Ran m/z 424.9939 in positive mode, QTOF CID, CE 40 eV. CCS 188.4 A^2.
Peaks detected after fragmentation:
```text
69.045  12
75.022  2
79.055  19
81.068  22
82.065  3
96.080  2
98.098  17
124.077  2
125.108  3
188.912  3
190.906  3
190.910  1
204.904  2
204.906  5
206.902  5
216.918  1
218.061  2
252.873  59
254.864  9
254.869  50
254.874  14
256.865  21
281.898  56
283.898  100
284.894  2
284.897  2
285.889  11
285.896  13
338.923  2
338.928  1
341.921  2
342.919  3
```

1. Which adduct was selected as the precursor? [M+H]+
2. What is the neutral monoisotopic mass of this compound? 423.9859
3. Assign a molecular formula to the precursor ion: C14H19BrClN2O4S+
4. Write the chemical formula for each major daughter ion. 283.898 C9H3BrNO3S+, 281.898 C7H6BrClNO2S+, 252.873 C6H3BrClO2S+, 81.068 C6H9+, 79.055 C6H7+
5. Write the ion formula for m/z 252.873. C6H3BrClO2S+
6. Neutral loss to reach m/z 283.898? C5H16ClNO
7. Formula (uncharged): C14H18BrClN2O4S
8. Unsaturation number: 6
9. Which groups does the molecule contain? amide, alcohol, sulfonamide, benzene ring, piperidine, aryl chloride, aryl bromide
10. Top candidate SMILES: OC1(C)CCN(C(=O)CNS(=O)(=O)c2ccc(Br)cc2Cl)CC1
